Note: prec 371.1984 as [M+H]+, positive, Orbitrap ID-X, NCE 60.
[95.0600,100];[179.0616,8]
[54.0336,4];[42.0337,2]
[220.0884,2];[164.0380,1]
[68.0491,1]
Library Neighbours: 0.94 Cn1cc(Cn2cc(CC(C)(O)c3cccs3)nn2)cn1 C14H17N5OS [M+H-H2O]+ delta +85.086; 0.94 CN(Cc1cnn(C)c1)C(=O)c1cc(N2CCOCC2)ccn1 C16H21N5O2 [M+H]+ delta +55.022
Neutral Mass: 370.1917
Candidate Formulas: C11H27FN8O3S (+0.1 ppm), C24H25F3 (+0.8 ppm), C19H23FN6O (-1.7 ppm), C13H28ClFN6O3 (+4.3 ppm), C12H28FN6O4P (+4.7 ppm); 30 CHNOPSFCl formulas within 5 ppm
Formula: C19H23FN6O
Precursor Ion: C19H24FN6O+
Groups: methoxy; tertiary amine; benzene ring; pyrazole; pyrimidine; aryl fluoride
Smiles: COc1ccc2c(N3CCCN(Cc4cnn(C)c4)CC3)ncnc2c1F
